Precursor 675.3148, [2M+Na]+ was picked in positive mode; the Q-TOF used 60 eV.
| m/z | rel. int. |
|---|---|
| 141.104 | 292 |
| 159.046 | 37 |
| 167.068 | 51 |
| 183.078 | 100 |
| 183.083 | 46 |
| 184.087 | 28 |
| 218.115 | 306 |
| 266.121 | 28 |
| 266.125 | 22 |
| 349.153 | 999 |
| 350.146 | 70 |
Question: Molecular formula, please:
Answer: C19H22N2O3
Question: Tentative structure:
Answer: O=C(CC1CNCCO1)NCc1ccccc1Oc1ccccc1
